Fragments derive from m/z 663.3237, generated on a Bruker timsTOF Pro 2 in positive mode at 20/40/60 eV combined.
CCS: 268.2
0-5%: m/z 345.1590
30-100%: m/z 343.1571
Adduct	[2M+Na]+
Formula	C16H24N4OS
Fragments	343.1571 C16H24N4NaOS+
